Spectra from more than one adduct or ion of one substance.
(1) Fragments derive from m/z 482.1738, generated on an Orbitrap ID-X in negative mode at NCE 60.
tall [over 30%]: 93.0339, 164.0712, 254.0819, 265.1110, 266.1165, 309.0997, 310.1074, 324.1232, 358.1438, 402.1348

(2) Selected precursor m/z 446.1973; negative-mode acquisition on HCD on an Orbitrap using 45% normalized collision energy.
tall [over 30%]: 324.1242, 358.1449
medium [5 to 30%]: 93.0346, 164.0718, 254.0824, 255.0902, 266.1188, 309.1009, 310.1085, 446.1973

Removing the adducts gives 447.2044 from 482.1738 as [M+Cl]-; 447.2046 from 446.1973 as [M-H]-.
Q: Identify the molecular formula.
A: C27H29NO5
Q: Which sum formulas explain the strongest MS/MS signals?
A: from the [M-H]- precursor, 358.1449 C23H20NO3-; 324.1242 C19H18NO4-; 255.0902 C15H13NO3-; 164.0718 C9H10NO2-; 93.0346 C6H5O-
Q: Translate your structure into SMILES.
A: CCOc1ccc(C2C(C(=O)OC)=C(C)NC3=C2C(=O)CC(c2ccc(OC)cc2)C3)cc1
